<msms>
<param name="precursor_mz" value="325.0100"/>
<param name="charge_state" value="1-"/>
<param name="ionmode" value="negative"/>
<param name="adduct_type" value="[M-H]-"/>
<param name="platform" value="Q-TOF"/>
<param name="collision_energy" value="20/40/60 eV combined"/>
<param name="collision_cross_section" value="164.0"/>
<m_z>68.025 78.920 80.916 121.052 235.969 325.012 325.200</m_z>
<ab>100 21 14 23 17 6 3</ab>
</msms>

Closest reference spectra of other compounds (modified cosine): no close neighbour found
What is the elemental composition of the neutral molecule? C12H12BrFN4O
Major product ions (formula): 121.052 C5H5N4-; 78.920 Br-; 68.025 C2H2N3-
Determine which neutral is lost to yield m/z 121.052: C7H6BrFO
Anyone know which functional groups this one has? amide; benzene ring; aryl fluoride; aryl bromide
Proposed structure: C(C)(C(=O)NCc1cc(Br)ccc1F)n1cncn1
